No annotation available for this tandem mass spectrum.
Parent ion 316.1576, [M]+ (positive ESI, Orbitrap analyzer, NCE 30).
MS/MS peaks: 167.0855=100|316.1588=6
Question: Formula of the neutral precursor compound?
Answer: C21H20N2O
Question: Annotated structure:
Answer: CC(=O)Nc1ccc(NCc2ccc(-c3ccccc3)cc2)cc1
Question: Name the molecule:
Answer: N-{4-[([1,1'-biphenyl]-4-ylmethyl)amino]phenyl}acetamide
